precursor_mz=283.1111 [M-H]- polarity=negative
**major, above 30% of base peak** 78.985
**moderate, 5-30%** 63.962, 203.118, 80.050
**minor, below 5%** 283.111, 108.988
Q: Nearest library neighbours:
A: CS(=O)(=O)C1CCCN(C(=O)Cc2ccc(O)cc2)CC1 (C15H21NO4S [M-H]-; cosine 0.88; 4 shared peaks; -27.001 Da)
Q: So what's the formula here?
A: C13H20N2O3S
Q: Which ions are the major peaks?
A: 203.118 C12H15N2O-; 80.050 C5H6N-; 78.985 CH3O2S-; 63.962 O2S-
Q: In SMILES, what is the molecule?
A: Cc1[nH]ccc1C(=O)N1CCCC(S(C)(=O)=O)CC1
Q: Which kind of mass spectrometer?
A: Orbitrap ID-X
Q: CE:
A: 45% (normalized)
